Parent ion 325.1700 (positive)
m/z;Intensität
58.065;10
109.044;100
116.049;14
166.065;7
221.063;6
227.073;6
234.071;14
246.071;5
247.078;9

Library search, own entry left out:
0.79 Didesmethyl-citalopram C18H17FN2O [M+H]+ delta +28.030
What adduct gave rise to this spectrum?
[M+H]+
Proposed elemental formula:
C20H21FN2O
Fragmentation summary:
234.071 C16H9FN+, 116.049 C8H6N+, 109.044 C7H6F+
Are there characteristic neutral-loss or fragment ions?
109.044 = fluorobenzyl, 58.065 = dimethyliminium
Double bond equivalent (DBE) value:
11
What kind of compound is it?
Benzenoids > Benzene and substituted derivatives > Phenylbutylamines
Identity:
Escitalopram
Enter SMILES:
CN(C)CCCC1(c2ccc(F)cc2)OCc2cc(C#N)ccc21
Instrument:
Orbitrap ID-X
Energy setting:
NCE 60%
